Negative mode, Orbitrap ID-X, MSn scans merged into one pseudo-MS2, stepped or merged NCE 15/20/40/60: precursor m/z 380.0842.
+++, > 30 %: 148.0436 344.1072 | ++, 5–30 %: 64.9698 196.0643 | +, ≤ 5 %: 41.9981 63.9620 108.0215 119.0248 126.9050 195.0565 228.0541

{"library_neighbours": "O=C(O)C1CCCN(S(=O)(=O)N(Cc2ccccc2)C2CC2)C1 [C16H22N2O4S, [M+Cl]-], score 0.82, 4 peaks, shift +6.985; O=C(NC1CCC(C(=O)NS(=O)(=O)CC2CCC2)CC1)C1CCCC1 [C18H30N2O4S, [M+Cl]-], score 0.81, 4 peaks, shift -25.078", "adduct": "[M+Cl]-", "formula": "C17H19N3O3S", "neutral_losses": "ClH (hydrogen chloride) to 344.1072", "groups": "amide, sulfonamide, benzene ring, pyridine, piperidine", "smiles": "O=C(Nc1cccnc1)c1cccc(S(=O)(=O)N2CCCCC2)c1"}
